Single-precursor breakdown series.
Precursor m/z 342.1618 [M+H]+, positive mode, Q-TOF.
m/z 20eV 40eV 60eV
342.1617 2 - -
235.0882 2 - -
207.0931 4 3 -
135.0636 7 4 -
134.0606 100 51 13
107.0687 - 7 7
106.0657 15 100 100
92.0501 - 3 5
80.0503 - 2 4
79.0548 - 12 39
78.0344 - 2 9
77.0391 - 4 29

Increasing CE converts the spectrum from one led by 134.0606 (C8H8NO+) to one led by 106.0657 (C7H8N+).
1. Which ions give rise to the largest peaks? 134.0606 C8H8NO+; 106.0657 C7H8N+; 77.0391 C6H5+
2. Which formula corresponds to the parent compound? C19H20FN3O2
3. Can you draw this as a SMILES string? CN(C(=O)c1cccn1C1CC1)C1CCN(c2ccccc2F)C1=O
4. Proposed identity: 1-cyclopropyl-N-[1-(2-fluorophenyl)-2-oxopyrrolidin-3-yl]-N-methyl-1H-pyrrole-2-carboxamide
